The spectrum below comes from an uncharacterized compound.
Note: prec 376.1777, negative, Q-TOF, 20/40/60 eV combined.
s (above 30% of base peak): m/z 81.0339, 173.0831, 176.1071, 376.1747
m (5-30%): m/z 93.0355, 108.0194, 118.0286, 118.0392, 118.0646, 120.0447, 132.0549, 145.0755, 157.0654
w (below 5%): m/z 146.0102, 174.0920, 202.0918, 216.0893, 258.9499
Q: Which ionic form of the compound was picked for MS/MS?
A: [M-H]-
Q: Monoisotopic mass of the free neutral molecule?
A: 377.1852
Q: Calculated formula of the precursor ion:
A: C21H22N5O2-
Q: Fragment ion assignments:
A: 176.1071 C11H14NO-; 173.0831 C9H9N4-; 81.0339 C5H5O-
Q: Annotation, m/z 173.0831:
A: C9H9N4-
Q: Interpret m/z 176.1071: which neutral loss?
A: C10H8N4O
Q: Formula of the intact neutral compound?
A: C21H23N5O2
Q: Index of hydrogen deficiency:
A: 13
Q: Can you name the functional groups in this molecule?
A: urea; benzene ring; pyridine; pyrazole
Q: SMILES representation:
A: CC1(C)CC(NC(=O)Nc2ccn(Cc3ccncc3)n2)c2ccccc2O1
